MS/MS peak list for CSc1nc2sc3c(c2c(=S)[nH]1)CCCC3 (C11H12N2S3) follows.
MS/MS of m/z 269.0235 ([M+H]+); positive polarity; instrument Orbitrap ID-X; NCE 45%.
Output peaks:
mass	intensity	assignment
74.006	12
153.978	8
156.989	52
159.005	20
162.037	12
167.994	23
191.981	16	C8H4N2S2+
192.989	7	C8H5N2S2+
195.017	39
196.025	17
210.041	25
220.013	100	C10H8N2S2+
221.021	71	C10H9N2S2+
226.977	7	C8H7N2S3+
235.036	55
269.024	59	C11H13N2S3+
